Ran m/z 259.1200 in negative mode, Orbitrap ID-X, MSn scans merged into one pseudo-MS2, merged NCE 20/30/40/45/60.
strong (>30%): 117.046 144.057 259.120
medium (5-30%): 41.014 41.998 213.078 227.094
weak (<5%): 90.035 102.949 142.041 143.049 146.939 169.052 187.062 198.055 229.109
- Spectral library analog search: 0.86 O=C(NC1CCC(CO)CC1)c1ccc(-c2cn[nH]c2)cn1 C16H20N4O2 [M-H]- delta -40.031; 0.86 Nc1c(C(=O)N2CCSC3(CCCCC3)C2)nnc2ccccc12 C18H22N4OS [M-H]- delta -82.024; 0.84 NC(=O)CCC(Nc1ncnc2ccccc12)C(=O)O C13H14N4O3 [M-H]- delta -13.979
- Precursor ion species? [M-H]-
- Top-ranked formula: C13H16N4O2
- Ion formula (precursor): C13H15N4O2-
- Characteristic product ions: 41.998 = cyanate
- Identify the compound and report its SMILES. c1cc(C(=O)NC(CC)CO)cc2ncnc(N)c12
